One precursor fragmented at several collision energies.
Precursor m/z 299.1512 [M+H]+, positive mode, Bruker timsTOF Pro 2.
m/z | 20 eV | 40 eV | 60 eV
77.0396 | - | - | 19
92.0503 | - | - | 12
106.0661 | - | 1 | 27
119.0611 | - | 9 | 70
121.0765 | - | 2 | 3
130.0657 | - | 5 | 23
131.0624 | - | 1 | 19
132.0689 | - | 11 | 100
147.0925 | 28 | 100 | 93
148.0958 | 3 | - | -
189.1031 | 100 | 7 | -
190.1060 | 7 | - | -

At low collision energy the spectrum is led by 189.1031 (C11H13N2O+); at high energy, 132.0689 (C8H8N2+) takes over.
Formula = C16H18N4O2
Smiles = CC1CC(=O)Nc2ccccc2N1Cc1nc(C2CC2)no1
Name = 5-[(3-cyclopropyl-1,2,4-oxadiazol-5-yl)methyl]-4-methyl-2,3,4,5-tetrahydro-1H-1,5-benzodiazepin-2-one
